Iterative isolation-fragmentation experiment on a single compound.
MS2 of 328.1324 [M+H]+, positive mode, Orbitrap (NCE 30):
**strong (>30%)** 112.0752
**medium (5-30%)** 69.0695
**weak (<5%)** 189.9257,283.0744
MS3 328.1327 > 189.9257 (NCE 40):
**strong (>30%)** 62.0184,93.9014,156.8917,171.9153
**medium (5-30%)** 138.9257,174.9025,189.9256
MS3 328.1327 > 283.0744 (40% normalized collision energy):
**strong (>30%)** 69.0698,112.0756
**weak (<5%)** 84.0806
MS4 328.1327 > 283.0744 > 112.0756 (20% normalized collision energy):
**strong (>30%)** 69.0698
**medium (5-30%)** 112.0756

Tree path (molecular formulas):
C14H22N3O4S+ -(C2H7N)-> C12H15N2O4S+ -(C6H5NO3S)-> C6H10NO+
{"formula": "C14H21N3O4S", "smiles": "CN(C)S(=O)(=O)Nc1cccc(OC(=O)N2CCCCC2)c1"}
